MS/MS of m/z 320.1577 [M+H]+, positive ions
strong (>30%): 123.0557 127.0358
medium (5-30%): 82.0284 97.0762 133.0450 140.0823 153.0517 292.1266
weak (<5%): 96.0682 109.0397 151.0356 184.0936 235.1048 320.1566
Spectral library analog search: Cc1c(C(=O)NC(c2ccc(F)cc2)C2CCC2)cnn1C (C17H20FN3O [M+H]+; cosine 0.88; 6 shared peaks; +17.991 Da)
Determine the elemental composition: C17H19F2N3O
Which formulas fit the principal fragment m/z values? 292.1266 C15H16F2N3O+, 153.0517 C9H7F2+, 127.0358 C7H5F2+, 123.0557 C6H7N2O+, 97.0762 C5H9N2+
What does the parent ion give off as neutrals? C2H4 (ethylene) to 292.1266
Best-matching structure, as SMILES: Cc1nn(C)cc1C(=O)NCC1(c2c(F)cccc2F)CCC1
Which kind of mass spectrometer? Bruker timsTOF Pro 2
Energy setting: 40 eV
CCS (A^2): 170.9
